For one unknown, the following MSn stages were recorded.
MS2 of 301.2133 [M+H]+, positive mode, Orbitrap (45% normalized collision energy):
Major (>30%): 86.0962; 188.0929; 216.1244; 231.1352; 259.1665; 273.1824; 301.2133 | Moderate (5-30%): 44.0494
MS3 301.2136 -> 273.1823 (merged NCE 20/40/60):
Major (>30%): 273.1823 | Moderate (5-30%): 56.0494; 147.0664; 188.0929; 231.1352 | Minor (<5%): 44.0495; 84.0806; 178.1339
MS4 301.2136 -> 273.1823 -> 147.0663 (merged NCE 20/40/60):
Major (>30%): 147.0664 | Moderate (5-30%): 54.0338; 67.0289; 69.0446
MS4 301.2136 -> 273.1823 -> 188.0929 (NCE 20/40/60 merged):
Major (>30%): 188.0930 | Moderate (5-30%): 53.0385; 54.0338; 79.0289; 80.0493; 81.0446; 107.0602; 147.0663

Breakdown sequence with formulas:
C16H25N6+ -(C2H4)-> C14H21N6+ -(C7H14N2)-> C7H7N4+
C16H25N6+ -(C2H4)-> C14H21N6+ -(C5H11N)-> C9H10N5+
Q: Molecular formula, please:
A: C16H24N6
Q: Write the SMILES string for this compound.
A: CC(C)N1CCN(c2ccc3nnc(C4CCC4)n3n2)CC1
Q: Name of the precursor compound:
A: 1-{3-CYCLOBUTYL-[1,2,4]TRIAZOLO[4,3-B]PYRIDAZIN-6-YL}-4-(PROPAN-2-YL)PIPERAZINE
